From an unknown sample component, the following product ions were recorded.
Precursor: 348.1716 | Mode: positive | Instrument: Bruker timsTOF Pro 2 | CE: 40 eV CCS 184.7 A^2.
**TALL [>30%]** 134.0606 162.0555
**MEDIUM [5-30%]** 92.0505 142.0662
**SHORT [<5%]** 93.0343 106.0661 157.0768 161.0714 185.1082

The [M+H]+ assignment implies a neutral mass of 348.1716 - 1.0073 = 347.1643 Da.
51 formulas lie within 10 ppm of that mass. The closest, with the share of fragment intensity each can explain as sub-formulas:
C14H21N9S +0.8 ppm, 100%
C21H21N3O2 +2.7 ppm, 100%
C16H22ClN7 +5.2 ppm, 100%
No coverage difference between C21H21N3O2 and C14H21N9S was observed; formula = C21H21N3O2 (+2.7 ppm, RDBE 13).
Which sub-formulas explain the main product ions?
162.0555 C9H8NO2+, loss of C12H14N2
142.0662 C10H8N+, loss of C11H14N2O2
134.0606 C8H8NO+, loss of C13H14N2O
92.0505 C6H6N+, loss of C15H16N2O2
Substructure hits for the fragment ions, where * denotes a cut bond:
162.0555 *C(=O)c1cccc(NC(C)=O)c1
142.0662 *Cc1ccc2ccccc2n1
134.0606 *c1cccc(NC(C)=O)c1
92.0505 *Nc1cccc(*)c1
The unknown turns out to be 3-acetamido-N-ethyl-N-[(quinolin-2-yl)methyl]benzamide; its formula is C21H21N3O2 and its SMILES is CCN(Cc1ccc2ccccc2n1)C(=O)c1cccc(NC(C)=O)c1.
